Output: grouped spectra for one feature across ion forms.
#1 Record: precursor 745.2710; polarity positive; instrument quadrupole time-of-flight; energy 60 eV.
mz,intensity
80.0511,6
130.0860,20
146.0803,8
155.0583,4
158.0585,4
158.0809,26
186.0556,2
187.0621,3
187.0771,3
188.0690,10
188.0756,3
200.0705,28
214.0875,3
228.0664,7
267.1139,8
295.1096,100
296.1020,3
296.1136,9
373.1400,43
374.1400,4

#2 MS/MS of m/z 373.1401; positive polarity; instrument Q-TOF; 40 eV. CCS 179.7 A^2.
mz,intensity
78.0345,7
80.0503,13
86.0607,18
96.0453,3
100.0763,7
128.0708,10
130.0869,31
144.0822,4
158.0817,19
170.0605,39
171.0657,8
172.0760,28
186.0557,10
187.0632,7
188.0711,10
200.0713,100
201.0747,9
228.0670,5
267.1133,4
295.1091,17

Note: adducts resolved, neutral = 372.1319 from 745.2710 as [2M+H]+; 372.1328 from 373.1401 as [M+H]+.
formula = C19H20N2O6
fragments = from the [M+H]+ precursor, 200.0713 C12H10NO2+; 172.0760 C11H10NO+; 170.0605 C11H8NO+; 158.0817 C7H12NO3+; 130.0869 C6H12NO2+
smiles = n1ccccc1Oc1ccc(OCC(=O)N2CC(O)CC2C(=O)OC)cc1
